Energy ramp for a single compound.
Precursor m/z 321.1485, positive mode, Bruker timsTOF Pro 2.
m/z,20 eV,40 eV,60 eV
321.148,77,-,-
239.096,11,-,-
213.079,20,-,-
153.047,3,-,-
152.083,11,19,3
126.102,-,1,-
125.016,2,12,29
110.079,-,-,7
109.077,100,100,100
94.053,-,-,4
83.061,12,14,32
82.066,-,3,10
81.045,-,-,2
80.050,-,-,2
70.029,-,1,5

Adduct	[M+H]+
Fragments	239.096 C12H16ClN2O+; 213.079 C10H14ClN2O+; 152.083 C7H10N3O+; 125.016 C7H6Cl+; 109.077 C6H9N2+; 83.061 C4H7N2+
Formula	C16H21ClN4O
Smiles	CC(Cc1ccccc1Cl)NC(=O)NC(C)c1cnn(C)c1
